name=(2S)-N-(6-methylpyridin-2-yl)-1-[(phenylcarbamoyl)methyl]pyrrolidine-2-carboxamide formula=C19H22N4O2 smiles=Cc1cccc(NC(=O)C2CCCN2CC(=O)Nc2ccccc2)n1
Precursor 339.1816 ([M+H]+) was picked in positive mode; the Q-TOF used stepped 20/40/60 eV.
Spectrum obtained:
82.065 30 C5H8N+
84.081 2 C5H10N+
106.066 7 C7H8N+
109.077 5 C6H9N2+
110.061 2 C6H8NO+
121.077 3 C7H9N2+
135.056 3 C7H7N2O+
146.097 10
175.124 4 C11H15N2+
203.119 100 C12H15N2O+
218.130 12 C12H16N3O+
231.114 5 C13H15N2O2+
339.182 41 C19H23N4O2+
Ion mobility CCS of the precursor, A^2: 185.3
